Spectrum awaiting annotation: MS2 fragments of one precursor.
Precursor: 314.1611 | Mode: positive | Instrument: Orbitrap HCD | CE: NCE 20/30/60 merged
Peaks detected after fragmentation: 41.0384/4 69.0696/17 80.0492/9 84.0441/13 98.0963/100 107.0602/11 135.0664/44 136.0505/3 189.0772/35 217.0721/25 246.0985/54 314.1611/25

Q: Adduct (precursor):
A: [M+H]+
Q: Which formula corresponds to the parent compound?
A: C16H19N5O2
Q: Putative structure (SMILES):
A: O=C(Nc1ccc2n[nH]nc2c1)C1CC(=O)N(C2CCCC2)C1
